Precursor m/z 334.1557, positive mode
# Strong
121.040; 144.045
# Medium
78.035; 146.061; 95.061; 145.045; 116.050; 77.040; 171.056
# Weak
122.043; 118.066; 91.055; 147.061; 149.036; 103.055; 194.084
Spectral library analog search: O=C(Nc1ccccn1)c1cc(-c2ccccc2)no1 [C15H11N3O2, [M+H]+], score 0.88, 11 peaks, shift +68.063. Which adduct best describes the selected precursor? [M+H]+. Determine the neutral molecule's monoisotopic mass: 333.1477. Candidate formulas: C14H24ClF4NO (+0.5 ppm), C12H21ClFN7O (+1.2 ppm), C20H19N3O2 (+2.1 ppm), C10H20FN9OS (-3.4 ppm); 48 CHNOPSFCl formulas within 10 ppm. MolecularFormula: C20H19N3O2. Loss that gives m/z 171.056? C10H13NO. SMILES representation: O=C(c1cc(-c2ccccc2)no1)N(c1ccccn1)C1CCCC1. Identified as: N-cyclopentyl-3-phenyl-N-(pyridin-2-yl)-1,2-oxazole-5-carboxamide. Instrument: Bruker timsTOF Pro 2. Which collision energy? 40 eV. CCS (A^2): 184.4.
